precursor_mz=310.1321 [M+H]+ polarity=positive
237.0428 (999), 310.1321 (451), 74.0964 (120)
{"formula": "C15H20ClN3O2", "fragments": "237.0428 C11H10ClN2O2+, 74.0964 C4H12N+", "neutral_losses": "C4H11N (diethylamine) to 237.0428", "smiles": "CCN(CC)CCNC(=O)c1cc(C#N)c(Cl)cc1OC", "instrument": "Orbitrap ID-X", "collision_energy": "NCE 20"}
